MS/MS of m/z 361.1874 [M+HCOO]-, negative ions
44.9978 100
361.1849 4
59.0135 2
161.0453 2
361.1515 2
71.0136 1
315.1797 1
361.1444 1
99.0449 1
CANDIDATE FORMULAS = C12H25ClN8 (+0.4 ppm), C16H28O6 (+1.9 ppm), C8H26FN8O2P (-2.7 ppm), C10H24N10S (-4.5 ppm); 10 CHNOPSFCl formulas within 5 ppm
FORMULA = C16H28O6
FRAGMENTS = 44.9978 CHO2-
CLASS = Lipids and lipid-like molecules > Fatty Acyls > Fatty acyl glycosides
GROUPS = alcohol, glycoside, prenyl
SMILES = C=CC(C)(CCC=C(C)C)OC1OC(CO)C(O)C(O)C1O
NAME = linalool glucoside
INSTRUMENT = Orbitrap ID-X, MSn scans merged into one pseudo-MS2
COLLISION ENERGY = stepped or merged NCE 15/20/40/60
